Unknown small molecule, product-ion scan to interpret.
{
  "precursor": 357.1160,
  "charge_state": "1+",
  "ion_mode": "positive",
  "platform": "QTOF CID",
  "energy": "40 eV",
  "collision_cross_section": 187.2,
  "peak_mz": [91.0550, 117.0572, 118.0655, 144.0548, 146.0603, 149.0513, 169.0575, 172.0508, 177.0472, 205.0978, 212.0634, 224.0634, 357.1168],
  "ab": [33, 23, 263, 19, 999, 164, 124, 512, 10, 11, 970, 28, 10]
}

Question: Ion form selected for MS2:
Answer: [M+H]+
Question: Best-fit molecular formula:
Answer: C18H14F2N4O2
Question: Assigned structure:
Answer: O=C1Cc2cc(CNC(=O)c3c(C(F)F)nc4ccccn34)ccc2N1
